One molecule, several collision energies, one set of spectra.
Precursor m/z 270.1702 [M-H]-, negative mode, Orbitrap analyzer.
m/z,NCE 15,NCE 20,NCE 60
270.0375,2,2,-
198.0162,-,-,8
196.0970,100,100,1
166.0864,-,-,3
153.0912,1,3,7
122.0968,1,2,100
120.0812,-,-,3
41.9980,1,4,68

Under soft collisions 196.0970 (C10H14NO3-) leads; under hard collisions 122.0968 (C8H12N-) leads.
Q: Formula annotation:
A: C14H25NO4
Q: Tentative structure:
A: CC(C)(C)OC(=O)NC(CC1CCCCC1)C(=O)O
Q: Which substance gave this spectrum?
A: Boc-dl-cha-oh
